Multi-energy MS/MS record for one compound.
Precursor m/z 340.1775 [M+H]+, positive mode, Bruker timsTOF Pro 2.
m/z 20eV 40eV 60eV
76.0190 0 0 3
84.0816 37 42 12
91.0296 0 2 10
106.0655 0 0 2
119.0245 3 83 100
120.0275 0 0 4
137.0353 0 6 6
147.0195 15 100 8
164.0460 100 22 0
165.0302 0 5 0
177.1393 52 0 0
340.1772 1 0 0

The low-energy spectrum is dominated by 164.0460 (C7H6N3O2+), the high-energy spectrum by 119.0245 (C6H3N2O+).
Fragmentation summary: 177.1393 C11H17N2+, 164.0460 C7H6N3O2+, 147.0195 C7H3N2O2+, 119.0245 C6H3N2O+, 91.0296 C5H3N2+, 84.0816 C5H10N+. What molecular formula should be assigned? C18H21N5O2. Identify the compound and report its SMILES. NC(=O)c1ccc(NC(=O)N2CCCC(Nc3ccccc3)C2)cn1. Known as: 5-{[3-(phenylamino)piperidine-1-carbonyl]amino}pyridine-2-carboxamide.
